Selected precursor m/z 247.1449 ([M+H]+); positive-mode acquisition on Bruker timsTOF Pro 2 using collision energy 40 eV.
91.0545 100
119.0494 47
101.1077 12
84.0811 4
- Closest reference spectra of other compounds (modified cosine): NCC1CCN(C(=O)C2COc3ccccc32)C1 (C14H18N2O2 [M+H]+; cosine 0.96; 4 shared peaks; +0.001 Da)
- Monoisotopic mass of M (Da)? 246.1368
- Possible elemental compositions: C7H18N8S (+0.4 ppm), C14H18N2O2 (+3.2 ppm), C12H23O3P (-3.5 ppm), C13H23ClO2 (-4.2 ppm), C7H15FN8O (+9.5 ppm); 8 CHNOPSFCl formulas within 10 ppm
- Formula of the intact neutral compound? C14H18N2O2
- Deduced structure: CC1CNCCN1C(=O)C1COc2ccccc21
- Identity: 1-(2,3-dihydro-1-benzofuran-3-carbonyl)-2-methylpiperazine
